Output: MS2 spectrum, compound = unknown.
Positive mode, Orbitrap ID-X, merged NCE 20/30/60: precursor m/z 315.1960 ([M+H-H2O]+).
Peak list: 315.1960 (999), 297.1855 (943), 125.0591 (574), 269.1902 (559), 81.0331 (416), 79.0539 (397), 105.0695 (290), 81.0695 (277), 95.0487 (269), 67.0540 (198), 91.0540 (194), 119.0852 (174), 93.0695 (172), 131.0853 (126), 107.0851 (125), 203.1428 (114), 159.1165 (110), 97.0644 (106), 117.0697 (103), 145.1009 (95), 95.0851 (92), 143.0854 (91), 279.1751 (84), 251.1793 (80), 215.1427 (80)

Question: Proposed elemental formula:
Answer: C20H28O4
Question: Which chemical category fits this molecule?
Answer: Diterpenoids
Question: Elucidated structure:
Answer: CC1CC(O)C2(C)C(C(=O)O)=CCCC2C1(C)CCc1ccoc1
Question: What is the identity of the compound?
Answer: 5-[2-(FURAN-3-YL)ETHYL]-8-HYDROXY-5,6,8A-TRIMETHYL-3,4,4A,6,7,8-HEXAHYDRONAPHTHALENE-1-CARBOXYLIC ACID
